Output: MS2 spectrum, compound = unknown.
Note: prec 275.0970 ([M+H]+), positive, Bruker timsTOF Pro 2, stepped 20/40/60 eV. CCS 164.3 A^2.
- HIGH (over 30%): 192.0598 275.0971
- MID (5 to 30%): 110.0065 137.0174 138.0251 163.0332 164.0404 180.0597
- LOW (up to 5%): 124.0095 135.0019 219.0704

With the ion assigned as [M+H]+, the free molecule has mass 275.0970 - 1.0073 = 274.0897.
Accurate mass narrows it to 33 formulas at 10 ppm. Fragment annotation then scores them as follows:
C10H15FN4O2S -0.9 ppm, 97%
C8H17F2N2O4P +1.2 ppm, 87%
C13H14N4OS +3.3 ppm, 100%
C12H16ClFN2O2 +4.7 ppm, 90%
C11H16FN2O3P +5.3 ppm, 86%
Rather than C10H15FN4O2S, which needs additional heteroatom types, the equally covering C13H14N4OS is selected (+3.3 ppm, RDBE 9).
Diagnostic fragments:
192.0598 C9H10N3S+, loss of C4H5NO
180.0597 C8H10N3S+, loss of C5H5NO
164.0404 C8H8N2S+, loss of C5H7N2O
163.0332 C8H7N2S+, loss of C5H8N2O
137.0174 C6H5N2S+, loss of C7H10N2O
Fragments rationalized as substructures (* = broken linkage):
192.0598 *CNc1nc(CC)nc2sccc12
180.0597 *Nc1nc(CC)nc2sccc12
164.0404 *c1nc(CC)nc2sccc12
163.0332 *c1nc(CC)nc2sccc12
Match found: C13H14N4OS / CCc1nc(NCc2nocc2C)c2ccsc2n1
